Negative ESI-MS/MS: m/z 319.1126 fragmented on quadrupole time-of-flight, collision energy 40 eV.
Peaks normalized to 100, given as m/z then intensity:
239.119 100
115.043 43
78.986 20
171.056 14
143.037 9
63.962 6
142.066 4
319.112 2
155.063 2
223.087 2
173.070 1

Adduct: [M-H]-. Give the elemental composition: C16H20N2O3S. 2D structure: CN(C(=O)c1ccc2[nH]ccc2c1)C1CCCC1S(C)(=O)=O. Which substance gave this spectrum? N-(2-methanesulfonylcyclopentyl)-N-methyl-1H-indole-5-carboxamide.
